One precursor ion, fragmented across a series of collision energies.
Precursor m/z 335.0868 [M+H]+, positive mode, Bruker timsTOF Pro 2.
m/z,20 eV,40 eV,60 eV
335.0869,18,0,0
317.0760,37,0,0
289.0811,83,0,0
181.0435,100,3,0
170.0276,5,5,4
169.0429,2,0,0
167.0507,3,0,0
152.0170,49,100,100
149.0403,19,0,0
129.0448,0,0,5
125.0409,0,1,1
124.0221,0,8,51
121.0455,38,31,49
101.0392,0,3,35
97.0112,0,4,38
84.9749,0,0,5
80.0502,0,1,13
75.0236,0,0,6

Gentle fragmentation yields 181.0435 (C8H9N2OS+) as the main ion, while stronger fragmentation makes 152.0170 (C7H6NOS+) the main ion.
Determine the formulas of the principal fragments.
317.0760 C16H14FN2O2S+, 289.0811 C15H14FN2OS+, 181.0435 C8H9N2OS+, 152.0170 C7H6NOS+, 149.0403 C9H6FO+, 121.0455 C8H6F+
Give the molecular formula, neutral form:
C16H15FN2O3S
Proposed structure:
O=C(NCC(C(=O)O)c1ccc(F)cc1)c1csc(C2CC2)n1
